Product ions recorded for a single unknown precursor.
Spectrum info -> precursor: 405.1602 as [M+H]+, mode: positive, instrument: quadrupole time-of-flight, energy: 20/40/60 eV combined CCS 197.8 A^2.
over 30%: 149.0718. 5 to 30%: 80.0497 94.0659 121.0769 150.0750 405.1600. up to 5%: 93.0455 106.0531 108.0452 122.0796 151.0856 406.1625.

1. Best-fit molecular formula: C19H24N4O4S
2. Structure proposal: COc1ccc(S(=O)(=O)N2CCN(C(=O)c3cn(C)nc3C3CC3)CC2)cc1
